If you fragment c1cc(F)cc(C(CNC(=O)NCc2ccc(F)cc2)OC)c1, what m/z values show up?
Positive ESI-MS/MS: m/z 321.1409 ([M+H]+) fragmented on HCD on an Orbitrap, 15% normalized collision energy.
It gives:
138.0713=100 [C8H9FN+] 170.0976=27 [C9H13FNO+] 289.1151=71 [C16H15F2N2O+] 321.1408=12 [C17H19F2N2O2+]
